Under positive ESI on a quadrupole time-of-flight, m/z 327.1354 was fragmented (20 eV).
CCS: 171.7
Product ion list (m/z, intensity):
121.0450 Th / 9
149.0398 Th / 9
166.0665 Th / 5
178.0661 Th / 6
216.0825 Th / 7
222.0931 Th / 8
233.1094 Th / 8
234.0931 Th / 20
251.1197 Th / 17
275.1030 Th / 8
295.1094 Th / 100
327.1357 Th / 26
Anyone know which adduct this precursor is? [M+H]+
Exact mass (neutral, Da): 326.1267
State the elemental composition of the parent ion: C18H19N2O4+
Write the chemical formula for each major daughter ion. 295.1094 C17H15N2O3+; 251.1197 C16H15N2O+; 233.1094 C16H13N2+; 166.0665 C12H8N+
Fragment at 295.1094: C17H15N2O3+
Which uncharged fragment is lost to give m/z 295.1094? CH4O
Neutral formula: C18H18N2O4
Total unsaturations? 11
Which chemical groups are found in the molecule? carboxylic acid; amide; benzene ring; pyridine
Give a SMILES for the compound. n1(CC(=O)N2CCc3ccccc3C2C(=O)O)ccc(C)cc1=O
What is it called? 2-[2-(4-methyl-2-oxo-1,2-dihydropyridin-1-yl)acetyl]-1,2,3,4-tetrahydroisoquinoline-1-carboxylic acid
